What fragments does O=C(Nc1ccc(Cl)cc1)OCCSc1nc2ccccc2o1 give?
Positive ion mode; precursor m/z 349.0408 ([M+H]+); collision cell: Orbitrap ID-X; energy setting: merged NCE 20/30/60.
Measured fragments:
#m/z (Th);Abund
45.0335;91
91.0542;21
122.0059;44
126.0105;364
150.0009;79
154.0054;158
178.0321;126
198.0315;1000
